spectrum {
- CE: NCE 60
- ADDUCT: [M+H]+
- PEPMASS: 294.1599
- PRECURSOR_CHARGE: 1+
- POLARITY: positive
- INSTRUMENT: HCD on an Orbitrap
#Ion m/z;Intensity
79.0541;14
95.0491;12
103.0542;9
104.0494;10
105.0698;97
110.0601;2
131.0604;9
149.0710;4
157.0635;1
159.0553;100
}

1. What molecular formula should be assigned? C18H19N3O
2. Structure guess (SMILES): n12ccc(C)cc1c(C(=O)N(C)Cc1cccc(C)c1)cn2
